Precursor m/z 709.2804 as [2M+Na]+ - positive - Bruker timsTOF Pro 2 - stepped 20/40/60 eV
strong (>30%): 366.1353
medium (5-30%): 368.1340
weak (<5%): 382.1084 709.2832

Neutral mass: 343.1453. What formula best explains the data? C16H25NO5S.
